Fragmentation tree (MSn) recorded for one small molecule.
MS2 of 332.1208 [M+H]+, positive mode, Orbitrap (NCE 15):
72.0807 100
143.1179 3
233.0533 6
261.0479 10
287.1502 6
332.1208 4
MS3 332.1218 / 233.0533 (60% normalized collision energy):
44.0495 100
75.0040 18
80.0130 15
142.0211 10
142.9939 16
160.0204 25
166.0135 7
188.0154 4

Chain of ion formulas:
C14H17F3N3O3+, minus C5H9NO gives C9H8F3N2O2+
Q: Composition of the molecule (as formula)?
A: C14H16F3N3O3
Q: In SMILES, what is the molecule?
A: CC(NC(=O)c1c[nH]c(=O)c(C(F)(F)F)c1)C(=O)N1CCCC1
Q: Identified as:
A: 6-oxo-N-[(2S)-1-oxo-1-(pyrrolidin-1-yl)propan-2-yl]-5-(trifluoromethyl)-1,6-dihydropyridine-3-carboxamide
